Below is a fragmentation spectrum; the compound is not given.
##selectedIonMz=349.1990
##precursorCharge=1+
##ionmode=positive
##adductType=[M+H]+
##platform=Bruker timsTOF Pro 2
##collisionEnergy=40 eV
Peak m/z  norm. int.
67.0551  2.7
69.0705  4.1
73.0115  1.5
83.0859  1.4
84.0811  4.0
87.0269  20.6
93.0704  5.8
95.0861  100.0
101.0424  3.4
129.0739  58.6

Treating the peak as [M+H]+ leaves a neutral of 349.1990 - 1.0073 = 348.1917 Da.
Accurate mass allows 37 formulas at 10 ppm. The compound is C16H32N2O2S2 (+3.5 ppm, 2 rings plus double bonds).
Interpretation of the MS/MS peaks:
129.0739 C7H13S+, loss of C9H20N2O2S
101.0424 C5H9S+, loss of C11H24N2O2S
95.0861 C7H11+, loss of C9H22N2O2S2
93.0704 C7H9+, loss of C9H24N2O2S2
87.0269 C4H7S+, loss of C12H26N2O2S
84.0811 C5H10N+, loss of C11H23NO2S2; tetrahydropyridinium (piperidine type)
69.0705 C5H9+, loss of C11H24N2O2S2
Q: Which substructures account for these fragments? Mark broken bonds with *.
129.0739 *C1CSC(C(C)C)C1
84.0811 *C1CCN(*)CC1
69.0705 *CC(*)C(C)C
Matched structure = 1-(2-methylpropanesulfonyl)-N-[5-(propan-2-yl)thiolan-3-yl]piperidin-4-amine, C16H32N2O2S2, CC(C)CS(=O)(=O)N1CCC(NC2CSC(C(C)C)C2)CC1
